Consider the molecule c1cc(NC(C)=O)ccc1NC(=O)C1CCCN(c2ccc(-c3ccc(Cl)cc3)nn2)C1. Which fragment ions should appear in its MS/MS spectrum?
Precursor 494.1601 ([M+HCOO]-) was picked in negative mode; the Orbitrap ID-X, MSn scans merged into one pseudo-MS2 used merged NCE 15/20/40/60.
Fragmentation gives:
+++ (above 30% of base peak) at m/z 149.0719 [C8H9N2O-] 230.0490 [C12H9ClN3-] 448.1546 [C24H23ClN5O2-].
++ (5-30%) at m/z 106.0536 [C6H6N2-] 161.0718 [C9H9N2O-] 203.0380 [C11H8ClN2-] 286.0752 [C15H13ClN3O-].
+ (below 5%) at m/z 66.0348 [C4H4N-] 119.0615 [C7H7N2-] 176.0271 204.0332 [C10H7ClN3-] 272.0960 [C15H15ClN3-].
